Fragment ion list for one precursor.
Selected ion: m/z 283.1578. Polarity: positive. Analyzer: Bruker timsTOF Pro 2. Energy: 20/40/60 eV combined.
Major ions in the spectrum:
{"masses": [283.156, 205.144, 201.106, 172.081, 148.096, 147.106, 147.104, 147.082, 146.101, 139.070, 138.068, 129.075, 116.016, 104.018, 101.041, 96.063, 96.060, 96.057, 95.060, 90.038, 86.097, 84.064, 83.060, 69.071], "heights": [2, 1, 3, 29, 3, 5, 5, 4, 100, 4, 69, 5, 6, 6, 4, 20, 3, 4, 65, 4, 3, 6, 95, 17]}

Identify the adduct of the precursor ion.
[M+H]+
Monoisotopic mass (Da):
282.1514
Calculated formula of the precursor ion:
C13H23N4OS+
Which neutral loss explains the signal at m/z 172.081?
C5H9N3
Give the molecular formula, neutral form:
C13H22N4OS
Functional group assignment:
urea; thioether; pyrazole
Give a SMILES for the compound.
CC(C)C1CN(C(=O)NCc2cnn(C)c2)CCS1
